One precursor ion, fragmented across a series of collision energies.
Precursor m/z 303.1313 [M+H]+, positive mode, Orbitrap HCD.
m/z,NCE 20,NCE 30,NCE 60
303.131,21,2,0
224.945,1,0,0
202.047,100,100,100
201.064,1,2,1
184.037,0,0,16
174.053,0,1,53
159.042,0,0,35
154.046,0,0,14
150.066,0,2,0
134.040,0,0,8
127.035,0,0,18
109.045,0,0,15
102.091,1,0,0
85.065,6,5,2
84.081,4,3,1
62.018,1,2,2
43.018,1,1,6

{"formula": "C14H17F3N2O2", "smiles": "C1(C)(NC(=O)c2cc(C(F)(F)F)ccc2NC)CCOC1", "name": "2-(methylamino)-N-(3-methyloxolan-3-yl)-5-(trifluoromethyl)benzamide"}
